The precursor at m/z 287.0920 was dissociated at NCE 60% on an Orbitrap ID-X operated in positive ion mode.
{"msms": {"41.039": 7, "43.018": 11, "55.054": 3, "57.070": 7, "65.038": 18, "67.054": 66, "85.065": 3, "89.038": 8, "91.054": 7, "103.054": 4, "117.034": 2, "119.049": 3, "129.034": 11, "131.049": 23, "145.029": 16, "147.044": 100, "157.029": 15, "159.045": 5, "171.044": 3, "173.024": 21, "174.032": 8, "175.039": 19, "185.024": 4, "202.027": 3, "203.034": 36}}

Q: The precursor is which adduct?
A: [M+H-H2O]+
Q: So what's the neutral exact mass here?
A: 304.0947
Q: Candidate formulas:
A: C13H17FO7 (-1.8 ppm), C9H13F5N4O2 (-1.9 ppm), C16H16O6 (+2.0 ppm), C10H9FN10O (+2.6 ppm), C11H17ClF4N2O (-4.2 ppm); 28 CHNOPSFCl formulas within 5 ppm
Q: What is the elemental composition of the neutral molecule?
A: C16H16O6
Q: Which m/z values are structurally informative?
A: 57.070 = butyl cation
Q: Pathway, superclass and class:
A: Shikimates and Phenylpropanoids; Coumarins
Q: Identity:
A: Heraclenol
Q: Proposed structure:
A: CC(C)(O)C(O)COc1c2occc2cc2ccc(=O)oc12
Q: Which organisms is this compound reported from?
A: Skimmia laureola, Rhadinothamnus rudis, Metrodorea flavida, Decatropis bicolor, among others
